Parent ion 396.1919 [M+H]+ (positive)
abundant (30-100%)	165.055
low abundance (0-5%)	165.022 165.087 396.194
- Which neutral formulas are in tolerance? C22H25N3O4 (+0.3 ppm), C25H24F3N (-3.7 ppm), C15H22FN9O3 (+4.2 ppm); 44 CHNOPSFCl formulas within 5 ppm
- Provide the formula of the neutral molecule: C22H25N3O4
- Fragmentation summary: 165.055 C9H9O3+
- What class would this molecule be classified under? Diazinanes / Piperazines
- Predicted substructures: amide, lactam, methoxy, aniline nitrogen, benzene ring, piperazine
- Give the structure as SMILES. COc1ccc(C(=O)N2CCN(c3ccc4c(c3)CCC(=O)N4)CC2)cc1OC
- Record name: vesnarinone
- Instrument: Orbitrap ID-X
- Collision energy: NCE 20
